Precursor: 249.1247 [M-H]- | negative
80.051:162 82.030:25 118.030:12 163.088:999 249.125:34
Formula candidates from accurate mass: C13H18N2O3 (+0.9 ppm), C13H21ClF2 (+8.0 ppm), C11H15FN6 (-9.0 ppm); 10 CHNOPSFCl formulas within 10 ppm
Formula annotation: C13H18N2O3
Which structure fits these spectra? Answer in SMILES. CC(CN(C(=O)c1cccn1C)C1CC1)C(=O)O
MS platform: Bruker timsTOF Pro 2
Energy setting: stepped 20/40/60 eV
Collision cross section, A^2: 169.6
